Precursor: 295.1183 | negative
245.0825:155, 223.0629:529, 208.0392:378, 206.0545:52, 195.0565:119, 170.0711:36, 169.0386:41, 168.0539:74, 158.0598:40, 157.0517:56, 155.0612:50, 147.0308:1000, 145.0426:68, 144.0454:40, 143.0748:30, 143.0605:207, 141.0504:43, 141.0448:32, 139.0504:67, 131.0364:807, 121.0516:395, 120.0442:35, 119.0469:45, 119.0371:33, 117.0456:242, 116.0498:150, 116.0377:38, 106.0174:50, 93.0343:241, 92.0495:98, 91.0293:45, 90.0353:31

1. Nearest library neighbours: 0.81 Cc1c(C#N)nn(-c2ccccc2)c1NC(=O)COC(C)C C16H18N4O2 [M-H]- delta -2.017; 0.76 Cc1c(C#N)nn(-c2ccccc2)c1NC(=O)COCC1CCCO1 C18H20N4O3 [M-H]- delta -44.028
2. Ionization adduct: [M-H]-
3. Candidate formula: C16H16N4O2
4. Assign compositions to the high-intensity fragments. 245.0825 C15H9N4-; 223.0629 C12H7N4O-; 195.0565 C12H7N2O-; 157.0517 C8H5N4-; 155.0612 C10H7N2-; 147.0308 C6H3N4O-; 131.0364 C6H3N4-; 121.0516 C5H5N4-
5. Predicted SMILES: C(=O)(Nc1c(C)c(C#N)nn1-c1ccccc1)C1CCCO1
6. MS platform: Bruker timsTOF Pro 2
7. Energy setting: 60 eV
8. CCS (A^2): 180.6
